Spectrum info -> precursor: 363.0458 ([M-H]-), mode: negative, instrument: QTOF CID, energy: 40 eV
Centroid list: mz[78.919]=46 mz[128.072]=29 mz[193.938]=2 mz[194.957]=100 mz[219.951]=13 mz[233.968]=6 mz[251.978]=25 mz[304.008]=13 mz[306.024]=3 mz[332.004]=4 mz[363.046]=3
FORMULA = C15H17BrN4O2
GROUPS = amide, benzene ring, piperidine, pyrazole, aryl bromide
SMILES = N1(C(=O)c2n[nH]c3ccc(Br)cc23)CCCCC1C(=O)NC
